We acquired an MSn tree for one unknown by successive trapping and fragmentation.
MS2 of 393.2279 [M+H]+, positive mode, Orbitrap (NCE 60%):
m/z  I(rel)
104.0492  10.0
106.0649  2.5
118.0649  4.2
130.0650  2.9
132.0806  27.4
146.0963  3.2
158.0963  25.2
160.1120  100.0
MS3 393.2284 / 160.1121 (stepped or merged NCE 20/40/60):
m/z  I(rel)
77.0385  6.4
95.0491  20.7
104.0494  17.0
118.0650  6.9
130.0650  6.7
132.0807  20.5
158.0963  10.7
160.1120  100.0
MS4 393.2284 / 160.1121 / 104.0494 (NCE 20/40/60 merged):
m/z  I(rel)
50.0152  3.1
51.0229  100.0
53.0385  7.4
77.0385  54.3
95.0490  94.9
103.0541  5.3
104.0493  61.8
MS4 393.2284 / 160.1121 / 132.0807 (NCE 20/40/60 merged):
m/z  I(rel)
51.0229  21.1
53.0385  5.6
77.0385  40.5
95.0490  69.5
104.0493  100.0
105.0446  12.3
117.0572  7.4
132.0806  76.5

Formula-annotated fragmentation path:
C23H29N4O2+, minus C12H15N3O2 gives C11H14N+, minus C4H8 gives C7H6N+
C23H29N4O2+, minus C12H15N3O2 gives C11H14N+, minus C2H4 gives C9H10N+
Best-fit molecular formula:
C23H28N4O2
Putative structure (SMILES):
CCn1c(CN(C)C2CCCN(c3ccccc3)C2)nc2cc(C(=O)O)ccc21
